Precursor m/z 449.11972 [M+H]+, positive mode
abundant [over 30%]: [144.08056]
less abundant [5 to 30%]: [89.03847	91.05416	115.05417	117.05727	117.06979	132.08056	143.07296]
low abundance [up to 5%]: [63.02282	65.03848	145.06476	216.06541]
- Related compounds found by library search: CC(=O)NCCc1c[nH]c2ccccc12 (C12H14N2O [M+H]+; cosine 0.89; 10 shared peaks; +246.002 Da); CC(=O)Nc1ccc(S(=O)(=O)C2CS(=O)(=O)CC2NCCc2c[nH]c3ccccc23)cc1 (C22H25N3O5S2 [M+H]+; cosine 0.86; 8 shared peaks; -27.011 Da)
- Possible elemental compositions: C21H24N2O5S2 (-0.5 ppm), C23H23Cl2FN2O2 (+0.9 ppm), C17H27ClF2O7S (-2.2 ppm), C14H22ClN8O5P (-3.3 ppm), C21H27ClF2O2S2 (+3.4 ppm); 163 CHNOPSFCl formulas within 5 ppm
- Molecular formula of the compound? C21H24N2O5S2
- What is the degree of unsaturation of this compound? 11
- Proposed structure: COc1ccc(S(=O)(=O)C2CS(=O)(=O)CC2NCCc2c[nH]c3ccccc23)cc1
- Instrument: Orbitrap ID-X, MSn scans merged into one pseudo-MS2
- Which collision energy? NCE 20/30/40/60 merged
